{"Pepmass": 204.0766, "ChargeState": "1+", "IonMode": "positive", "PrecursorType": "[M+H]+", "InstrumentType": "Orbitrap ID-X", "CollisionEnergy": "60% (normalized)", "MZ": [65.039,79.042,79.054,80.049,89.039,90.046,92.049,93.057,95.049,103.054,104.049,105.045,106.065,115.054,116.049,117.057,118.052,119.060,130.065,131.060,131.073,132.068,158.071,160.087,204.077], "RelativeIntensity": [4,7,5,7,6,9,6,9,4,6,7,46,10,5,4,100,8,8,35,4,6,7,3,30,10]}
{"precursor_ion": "C10H10N3O2+", "fragments": "160.087 C9H10N3+; 158.071 C9H8N3+; 80.049 C5H6N+; 79.042 C5H5N+", "neutral_losses": "CO2 (carbon dioxide) to 160.087, CH2O2 (formic acid (or H2O + CO)) to 158.071", "formula": "C10H9N3O2", "smiles": "Cn1nc(-c2ccncc2)cc1C(=O)O"}
